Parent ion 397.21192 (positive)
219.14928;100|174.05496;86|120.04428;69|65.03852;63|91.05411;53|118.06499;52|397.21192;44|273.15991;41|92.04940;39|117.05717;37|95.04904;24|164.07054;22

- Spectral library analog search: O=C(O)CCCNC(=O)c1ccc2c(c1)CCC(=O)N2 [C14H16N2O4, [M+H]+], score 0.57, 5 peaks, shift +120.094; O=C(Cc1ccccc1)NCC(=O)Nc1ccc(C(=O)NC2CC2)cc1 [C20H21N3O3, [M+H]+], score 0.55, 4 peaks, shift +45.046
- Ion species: [M+H]+
- Which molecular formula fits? C23H28N2O4
- Annotate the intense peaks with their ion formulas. 273.15991 C16H21N2O2+, 219.14928 C13H19N2O+, 174.05496 C10H8NO2+, 120.04428 C7H6NO+, 118.06499 C8H8N+, 92.04940 C6H6N+, 91.05411 C7H7+, 65.03852 C5H5+
- Identify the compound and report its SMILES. COc1ccccc1OC(C)C(=O)Nc1cccc(C(=O)N2CCC(C)CC2)c1
- Instrument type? Orbitrap ID-X, MSn scans merged into one pseudo-MS2
- CE: merged NCE 20/30/40/45/60
